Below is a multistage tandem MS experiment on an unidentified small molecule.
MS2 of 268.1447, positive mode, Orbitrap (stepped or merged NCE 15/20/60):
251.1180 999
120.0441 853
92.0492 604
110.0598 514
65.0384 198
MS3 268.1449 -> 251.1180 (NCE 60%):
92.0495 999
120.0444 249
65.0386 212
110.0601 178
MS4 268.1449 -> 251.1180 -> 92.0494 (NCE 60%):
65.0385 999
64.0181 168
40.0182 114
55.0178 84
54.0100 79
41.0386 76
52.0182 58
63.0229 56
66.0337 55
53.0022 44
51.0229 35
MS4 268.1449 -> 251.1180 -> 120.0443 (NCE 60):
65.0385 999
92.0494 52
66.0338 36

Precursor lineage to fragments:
C16H18N3O+ -(H3N)-> C16H15N2O+ -(C10H9NO)-> C6H6N+
C16H18N3O+ -(H3N)-> C16H15N2O+ -(C9H9N)-> C7H6NO+
Q: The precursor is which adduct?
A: [M+H]+
Q: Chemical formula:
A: C16H17N3O
Q: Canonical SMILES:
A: c1cccc2c1C(N)C(NC(=O)c1cncc(C)c1)C2
